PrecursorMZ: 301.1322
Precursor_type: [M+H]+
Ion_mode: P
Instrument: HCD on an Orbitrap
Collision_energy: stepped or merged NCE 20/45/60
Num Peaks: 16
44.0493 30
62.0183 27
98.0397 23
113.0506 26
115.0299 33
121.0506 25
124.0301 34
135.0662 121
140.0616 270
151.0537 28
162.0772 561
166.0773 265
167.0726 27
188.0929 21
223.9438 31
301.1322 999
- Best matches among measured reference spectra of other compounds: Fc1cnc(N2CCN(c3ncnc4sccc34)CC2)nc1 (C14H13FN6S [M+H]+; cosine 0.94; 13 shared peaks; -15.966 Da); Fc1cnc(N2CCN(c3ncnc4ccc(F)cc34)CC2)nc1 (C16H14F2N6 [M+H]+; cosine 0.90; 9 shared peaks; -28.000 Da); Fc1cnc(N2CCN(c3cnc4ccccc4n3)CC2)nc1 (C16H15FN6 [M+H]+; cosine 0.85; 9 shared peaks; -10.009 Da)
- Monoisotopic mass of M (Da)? 300.1247
- Elemental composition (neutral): C13H13FN8
- Which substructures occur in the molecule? piperazine, imidazole, pyrimidine, aryl fluoride
- Enter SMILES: C1CN(c2ncc(F)cn2)CCN1c1ncnc2nc[nH]c12
